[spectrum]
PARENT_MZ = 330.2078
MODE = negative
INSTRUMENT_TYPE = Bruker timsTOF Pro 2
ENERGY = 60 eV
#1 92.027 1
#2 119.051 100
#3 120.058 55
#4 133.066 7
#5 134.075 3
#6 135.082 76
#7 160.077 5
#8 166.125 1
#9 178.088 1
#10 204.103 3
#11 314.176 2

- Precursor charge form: [M-H]-
- exact_mass_neutral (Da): 331.2147
- Which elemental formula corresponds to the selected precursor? C20H28NO3-
- Major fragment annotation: 204.103 C12H14NO2-; 160.077 C10H10NO-; 135.082 C9H11O-; 133.066 C9H9O-; 120.058 C8H8O-; 119.051 C8H7O-
- Write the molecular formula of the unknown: C20H29NO3
- How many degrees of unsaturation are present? 7
- Predicted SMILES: CC(C)c1ccc(C(=O)N2CCCC2C2CCCCC2O)c(O)c1
